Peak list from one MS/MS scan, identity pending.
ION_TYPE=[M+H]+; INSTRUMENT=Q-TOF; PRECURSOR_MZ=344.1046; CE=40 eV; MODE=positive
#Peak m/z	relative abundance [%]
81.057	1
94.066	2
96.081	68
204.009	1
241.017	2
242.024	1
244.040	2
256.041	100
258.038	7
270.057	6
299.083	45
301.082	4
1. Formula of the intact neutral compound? C15H16F3N3OS
2. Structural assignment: NC(=O)CN1CCC(c2nc3cc(C(F)(F)F)ccc3s2)CC1
